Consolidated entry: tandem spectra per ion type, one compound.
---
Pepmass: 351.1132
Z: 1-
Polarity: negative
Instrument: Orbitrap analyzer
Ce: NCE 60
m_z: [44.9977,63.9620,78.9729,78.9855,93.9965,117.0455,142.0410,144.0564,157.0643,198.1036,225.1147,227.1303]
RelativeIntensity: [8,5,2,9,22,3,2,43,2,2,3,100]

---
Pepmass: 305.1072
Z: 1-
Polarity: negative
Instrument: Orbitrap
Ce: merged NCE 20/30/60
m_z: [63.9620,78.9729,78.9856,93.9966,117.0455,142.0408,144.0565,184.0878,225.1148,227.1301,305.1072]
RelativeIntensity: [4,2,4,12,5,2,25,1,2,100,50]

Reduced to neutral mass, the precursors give 306.1150 from 351.1132 as [M+HCOO]-, 306.1145 from 305.1072 as [M-H]-.
Composition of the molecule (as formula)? C14H18N4O2S. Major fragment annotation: from the [M-H]- precursor, 227.1301 C13H15N4-, 144.0565 C8H6N3-, 93.9966 CH4NO2S-, 78.9856 CH3O2S-, 63.9620 O2S-. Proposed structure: CS(=O)(=O)N1CCC(CNc2ncnc3ccccc23)C1.
